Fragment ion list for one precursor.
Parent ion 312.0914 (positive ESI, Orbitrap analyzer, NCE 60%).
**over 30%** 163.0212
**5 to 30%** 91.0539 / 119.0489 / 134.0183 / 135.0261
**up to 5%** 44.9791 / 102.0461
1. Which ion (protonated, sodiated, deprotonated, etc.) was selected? [M+H]+
2. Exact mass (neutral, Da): 311.0841
3. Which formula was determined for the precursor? C15H14N5OS+
4. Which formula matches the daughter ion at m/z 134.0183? C8H6S+
5. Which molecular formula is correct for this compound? C15H13N5OS
6. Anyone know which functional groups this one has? aniline nitrogen; furan; thiophene; pyrimidine
7. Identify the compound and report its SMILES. Cc1cc(NCc2cc(-c3ccco3)cs2)n2ncnc2n1
8. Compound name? N-{[4-(furan-2-yl)thiophen-2-yl]methyl}-5-methyl-[1,2,4]triazolo[1,5-a]pyrimidin-7-amine
